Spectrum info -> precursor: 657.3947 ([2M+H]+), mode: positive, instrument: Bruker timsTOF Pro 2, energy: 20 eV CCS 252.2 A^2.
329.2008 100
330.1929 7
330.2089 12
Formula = C15H28N4O2S
Fragments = 329.2008 C15H29N4O2S+
